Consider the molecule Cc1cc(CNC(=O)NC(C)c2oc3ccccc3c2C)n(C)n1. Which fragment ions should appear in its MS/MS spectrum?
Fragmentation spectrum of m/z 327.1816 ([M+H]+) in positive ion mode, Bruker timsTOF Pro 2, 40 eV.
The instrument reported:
big peaks: 109.0765, 152.0824, 159.0810
mid-size peaks: 91.0547, 97.0765, 131.0498, 131.0860
small peaks: 95.0610, 124.0873, 141.0706, 144.0576
